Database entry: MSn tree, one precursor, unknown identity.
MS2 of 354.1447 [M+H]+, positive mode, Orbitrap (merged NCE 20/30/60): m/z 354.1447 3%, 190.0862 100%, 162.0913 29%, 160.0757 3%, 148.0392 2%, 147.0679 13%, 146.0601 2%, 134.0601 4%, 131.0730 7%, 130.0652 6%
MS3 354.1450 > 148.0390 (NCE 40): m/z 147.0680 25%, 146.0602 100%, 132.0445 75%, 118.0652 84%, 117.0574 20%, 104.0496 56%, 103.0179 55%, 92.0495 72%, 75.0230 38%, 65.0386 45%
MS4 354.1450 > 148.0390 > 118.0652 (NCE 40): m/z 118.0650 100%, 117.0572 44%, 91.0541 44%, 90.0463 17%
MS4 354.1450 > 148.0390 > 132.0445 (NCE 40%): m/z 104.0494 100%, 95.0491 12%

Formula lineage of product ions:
C19H20N3O4+ -(C11H14N2O2)-> C8H6NO2+ -(O)-> C8H6NO+
1. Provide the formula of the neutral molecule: C19H19N3O4
2. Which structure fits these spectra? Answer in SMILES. COc1cccc(N2CC(NC(=O)c3cccc(C(N)=O)c3)CC2=O)c1
